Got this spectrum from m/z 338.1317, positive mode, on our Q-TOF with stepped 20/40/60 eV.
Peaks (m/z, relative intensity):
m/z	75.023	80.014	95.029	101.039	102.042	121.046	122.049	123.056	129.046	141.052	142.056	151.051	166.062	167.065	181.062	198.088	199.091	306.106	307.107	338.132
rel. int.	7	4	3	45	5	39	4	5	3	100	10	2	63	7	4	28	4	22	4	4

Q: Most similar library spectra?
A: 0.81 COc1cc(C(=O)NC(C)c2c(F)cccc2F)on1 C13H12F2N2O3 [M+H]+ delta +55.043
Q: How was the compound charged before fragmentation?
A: [M+H]+
Q: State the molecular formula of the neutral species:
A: C16H17F2N3O3
Q: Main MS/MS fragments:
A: 306.106 C15H14F2N3O2+; 198.088 C8H12N3O3+; 141.052 C8H7F2+
Q: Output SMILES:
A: COCCn1nc(C(=O)NC(C)c2cc(F)ccc2F)ccc1=O
